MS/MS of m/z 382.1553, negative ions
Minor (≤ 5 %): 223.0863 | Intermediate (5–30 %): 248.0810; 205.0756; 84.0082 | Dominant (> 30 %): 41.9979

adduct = [M-H]-
neutral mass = 383.1634
candidate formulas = C14H27FN3O6P (+1.1 ppm), C19H21F4N3O (+1.3 ppm), C24H21N3O2 (-2.1 ppm), C16H23ClFN7O (-2.8 ppm), C17H26F4NO2P (-3.0 ppm); 42 CHNOPSFCl formulas within 5 ppm
formula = C24H21N3O2
fragments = 248.0810 C15H10N3O-, 205.0756 C14H9N2-, 84.0082 C3H2NO2-, 41.9979 CNO-
diagnostic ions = 41.9979 = cyanate
smiles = O=C(NC(CO)Cc1ccccc1)c1cc(-c2ccccn2)nc2ccccc12
instrument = Orbitrap ID-X
collision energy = NCE 30%
